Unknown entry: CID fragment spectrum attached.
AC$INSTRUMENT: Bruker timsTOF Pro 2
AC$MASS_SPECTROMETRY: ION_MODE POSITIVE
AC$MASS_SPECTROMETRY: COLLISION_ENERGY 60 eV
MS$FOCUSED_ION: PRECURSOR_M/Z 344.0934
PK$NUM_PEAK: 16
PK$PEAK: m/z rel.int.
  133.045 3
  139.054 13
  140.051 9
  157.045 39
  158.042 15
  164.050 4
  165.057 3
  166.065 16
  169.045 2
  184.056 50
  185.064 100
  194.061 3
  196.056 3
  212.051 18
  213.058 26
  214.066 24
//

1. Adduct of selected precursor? [M+H]+
2. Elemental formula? C18H14FNO5
3. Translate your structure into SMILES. c1cc(-c2onc3ccc(C(=O)OC(C)CC(=O)O)cc23)ccc1F
